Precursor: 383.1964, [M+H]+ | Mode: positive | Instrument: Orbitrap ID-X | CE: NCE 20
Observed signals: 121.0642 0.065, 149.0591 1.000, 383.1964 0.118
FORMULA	C22H26N2O4
RDBE	11
SMILES	CCOc1ccc(N2CC(CNC(=O)c3ccccc3OCC)CC2=O)cc1
